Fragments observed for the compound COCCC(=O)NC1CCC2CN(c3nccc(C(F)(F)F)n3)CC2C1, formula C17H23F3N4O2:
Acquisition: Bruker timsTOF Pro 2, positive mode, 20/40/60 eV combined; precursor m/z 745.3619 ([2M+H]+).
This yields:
above 30% of base peak | 373.185 [C17H24F3N4O2+] / 270.122 [C13H15F3N3+]
below 5% | 87.044 [C4H7O2+]
Ion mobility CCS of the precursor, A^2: 258.7
